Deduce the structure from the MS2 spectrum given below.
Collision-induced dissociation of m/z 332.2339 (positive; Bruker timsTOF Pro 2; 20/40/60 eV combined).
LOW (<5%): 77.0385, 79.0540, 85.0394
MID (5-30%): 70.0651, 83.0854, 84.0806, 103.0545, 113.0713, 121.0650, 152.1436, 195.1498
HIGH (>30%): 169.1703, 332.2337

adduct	[M+H]+
neutral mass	331.2260
precursor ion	C19H30N3O2+
fragments	195.1498 C11H19N2O+, 169.1703 C10H21N2+, 152.1436 C10H18N+, 121.0650 C8H9O+, 113.0713 C5H9N2O+, 103.0545 C8H7+, 83.0854 C6H11+, 70.0651 C4H8N+
diagnostic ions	77.0385 = phenyl, 70.0651 = pyrrolinium (proline/pyrrolidine immonium)
formula	C19H29N3O2
rdbe	7
groups	alcohol; tertiary amine; urea; benzene ring; pyrrolidine
smiles	O=C(NC1CCN(CC2CCCC2)C1)NC(CO)c1ccccc1
